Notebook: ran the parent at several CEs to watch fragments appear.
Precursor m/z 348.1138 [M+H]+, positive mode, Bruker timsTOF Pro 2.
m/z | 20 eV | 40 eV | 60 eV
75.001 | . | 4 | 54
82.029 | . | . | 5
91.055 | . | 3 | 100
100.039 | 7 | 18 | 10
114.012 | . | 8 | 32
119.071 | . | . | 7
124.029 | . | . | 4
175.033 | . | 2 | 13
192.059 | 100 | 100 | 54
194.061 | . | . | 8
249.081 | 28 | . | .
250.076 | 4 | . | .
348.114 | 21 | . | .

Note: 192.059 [C9H10N3S+] is the top peak at low CE, replaced by 91.055 [C7H7+] once the energy is high.
Q: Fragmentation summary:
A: 249.081 C11H13N4OS+, 192.059 C9H10N3S+, 175.033 C9H7N2S+, 114.012 C3H4N3S+, 100.039 C4H6NO2+, 91.055 C7H7+
Q: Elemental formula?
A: C15H17N5O3S
Q: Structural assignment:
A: CC(=O)NCC(=O)NCC(=O)Nc1nnc(Cc2ccccc2)s1
Q: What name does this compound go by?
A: N-{[(5-benzyl-1,3,4-thiadiazol-2-yl)carbamoyl]methyl}-2-acetamidoacetamide
